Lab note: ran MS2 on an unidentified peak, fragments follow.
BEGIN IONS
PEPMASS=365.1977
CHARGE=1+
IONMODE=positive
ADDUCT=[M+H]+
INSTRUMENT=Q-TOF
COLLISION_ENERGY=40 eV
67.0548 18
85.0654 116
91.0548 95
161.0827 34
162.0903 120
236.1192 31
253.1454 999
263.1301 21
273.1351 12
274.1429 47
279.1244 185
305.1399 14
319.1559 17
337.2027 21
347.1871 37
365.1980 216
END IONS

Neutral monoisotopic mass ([M+H]+): 365.1977 - 1.0073 = 364.1904 Da
Accurate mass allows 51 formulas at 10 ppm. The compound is C21H24N4O2 (+1.4 ppm, 12 rings plus double bonds).
Can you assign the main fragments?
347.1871 C21H23N4O+, loss of water (H2O)
279.1244 C16H15N4O+, loss of C5H10O
274.1429 C14H18N4O2+, loss of C7H7
253.1454 C15H17N4+, loss of C6H8O2
161.0827 C8H9N4+, loss of C13H16O2
91.0548 C7H7+, loss of C14H18N4O2; benzyl/tropylium
85.0654 C5H9O+, loss of C16H16N4O
Answer: C21H24N4O2, Cc1c(C)n(Cc2ccccc2)c2ncnc(NC(=O)C3CCCCO3)c12
